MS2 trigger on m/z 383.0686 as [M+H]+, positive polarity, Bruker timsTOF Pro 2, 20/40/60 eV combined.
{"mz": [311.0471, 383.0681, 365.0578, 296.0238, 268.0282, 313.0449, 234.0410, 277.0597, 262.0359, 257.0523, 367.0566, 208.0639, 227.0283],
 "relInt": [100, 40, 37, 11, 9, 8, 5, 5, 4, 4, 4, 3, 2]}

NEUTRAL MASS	382.0599
PRECURSOR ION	C17H14F3N2O3S+
NEUTRAL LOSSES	H2O (water) to 365.0578
FORMULA	C17H13F3N2O3S
GROUPS	carboxylic acid, methoxy, nitrile, thioether, benzene ring, pyridine, trifluoromethyl
SMILES	COc1ccc(-c2cc(C(F)(F)F)c(C#N)c(SCCC(=O)O)n2)cc1
